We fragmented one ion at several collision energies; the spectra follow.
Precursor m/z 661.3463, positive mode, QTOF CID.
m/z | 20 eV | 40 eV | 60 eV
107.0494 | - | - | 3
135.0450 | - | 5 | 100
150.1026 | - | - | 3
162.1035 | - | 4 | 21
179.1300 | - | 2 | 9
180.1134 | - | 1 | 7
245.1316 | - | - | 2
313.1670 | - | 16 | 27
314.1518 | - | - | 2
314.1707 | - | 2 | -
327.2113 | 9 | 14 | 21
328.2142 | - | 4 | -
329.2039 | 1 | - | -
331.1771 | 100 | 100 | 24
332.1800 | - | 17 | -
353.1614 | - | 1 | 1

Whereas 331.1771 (C17H23N4O3+) is the most intense fragment under gentle conditions, 135.0450 (C8H7O2+) prevails under harsh ones.
How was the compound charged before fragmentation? [2M+H]+. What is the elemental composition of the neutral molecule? C17H22N4O3. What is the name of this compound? N-{[(1R,2R,4S)-2-hydroxy-4-(4-methyl-4H-1,2,4-triazol-3-yl)cyclopentyl]methyl}-4-methoxybenzamide. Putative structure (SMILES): COc1ccc(C(=O)NCC2CC(c3nncn3C)CC2O)cc1.
